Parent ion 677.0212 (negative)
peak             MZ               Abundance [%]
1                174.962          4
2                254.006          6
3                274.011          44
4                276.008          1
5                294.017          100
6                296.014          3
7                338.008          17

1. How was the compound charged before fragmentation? [2M-H]-
2. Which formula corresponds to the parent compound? C12H12ClF2NO4S
3. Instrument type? Bruker timsTOF Pro 2
4. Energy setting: 40 eV
5. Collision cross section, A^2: 227.3
